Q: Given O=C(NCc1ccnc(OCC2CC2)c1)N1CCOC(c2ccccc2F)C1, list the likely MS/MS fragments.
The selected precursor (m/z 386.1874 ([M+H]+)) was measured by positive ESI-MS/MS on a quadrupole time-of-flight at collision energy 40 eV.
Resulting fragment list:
# STRONG, over 30%
182.098 [C10H13FNO+]
# MEDIUM, 5 to 30%
138.072 [C8H9FN+] / 151.051 / 164.088 [C10H11FN+]
# WEAK, up to 5%
109.046 [C7H6F+] / 123.061 [C8H8F+] / 136.057 [C8H7FN+] / 137.064 [C8H8FN+] / 147.061 [C10H8F+] / 314.131 [C17H17FN3O2+] / 332.141 [C17H19FN3O3+]
